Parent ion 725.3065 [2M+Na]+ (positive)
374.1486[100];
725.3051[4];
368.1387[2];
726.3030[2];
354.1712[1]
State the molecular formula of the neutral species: C20H21N3O3
Ion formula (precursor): C40H42N6NaO6+
Instrument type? Bruker timsTOF Pro 2
Which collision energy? 20 eV
CCS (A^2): 251.9
